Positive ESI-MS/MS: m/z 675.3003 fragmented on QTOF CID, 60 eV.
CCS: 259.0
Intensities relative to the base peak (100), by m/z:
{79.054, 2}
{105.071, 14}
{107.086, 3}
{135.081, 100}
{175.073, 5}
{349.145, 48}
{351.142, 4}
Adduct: [2M+Na]+
Formula: C17H26O4S
Precursor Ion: C34H52NaO8S2+
Fragments: 349.145 C17H26NaO4S+; 135.081 C9H11O+; 107.086 C8H11+; 105.071 C8H9+
Smiles: S(=O)(=O)(Cc1cc(C)ccc1OC)CC1(O)CCC(C)CC1
